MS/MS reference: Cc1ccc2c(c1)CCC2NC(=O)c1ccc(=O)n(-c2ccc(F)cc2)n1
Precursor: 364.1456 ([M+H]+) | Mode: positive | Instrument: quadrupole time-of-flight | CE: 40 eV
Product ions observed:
234.068 248
217.041 261
191.062 174
189.047 93
133.045 147
131.086 999
123.036 164
95.030 97
Ion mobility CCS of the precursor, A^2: 193.8
